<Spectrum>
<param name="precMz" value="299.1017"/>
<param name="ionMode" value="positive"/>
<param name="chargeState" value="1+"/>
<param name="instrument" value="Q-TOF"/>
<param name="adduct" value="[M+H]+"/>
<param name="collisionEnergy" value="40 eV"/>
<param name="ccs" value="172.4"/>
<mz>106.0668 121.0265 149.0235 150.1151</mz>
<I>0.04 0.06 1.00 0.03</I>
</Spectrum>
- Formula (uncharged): C16H14N2O4
- Predicted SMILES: O=C(O)c1ccc(C(=O)NC(C(N)=O)c2ccccc2)cc1
- So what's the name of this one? 4-{[carbamoyl(phenyl)methyl]carbamoyl}benzoic acid
